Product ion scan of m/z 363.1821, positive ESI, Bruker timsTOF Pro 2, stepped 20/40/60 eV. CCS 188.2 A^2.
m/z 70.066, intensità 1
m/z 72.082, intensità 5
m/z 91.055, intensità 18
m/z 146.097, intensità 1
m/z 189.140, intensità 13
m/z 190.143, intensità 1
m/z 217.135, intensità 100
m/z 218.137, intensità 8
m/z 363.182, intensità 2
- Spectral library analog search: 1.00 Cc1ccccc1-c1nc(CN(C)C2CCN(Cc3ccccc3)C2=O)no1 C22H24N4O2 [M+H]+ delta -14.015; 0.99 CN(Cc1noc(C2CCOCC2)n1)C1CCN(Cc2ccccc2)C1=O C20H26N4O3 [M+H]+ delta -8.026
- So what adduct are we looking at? [M+H]+
- Candidate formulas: C21H22N4O2 (+1.5 ppm), C16H23ClN8 (+3.9 ppm), C10H28ClFN8OS (-8.6 ppm); 68 CHNOPSFCl formulas within 10 ppm
- Molecular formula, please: C21H22N4O2
- Write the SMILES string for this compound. CN(Cc1noc(-c2ccccc2)n1)C1CCN(Cc2ccccc2)C1=O
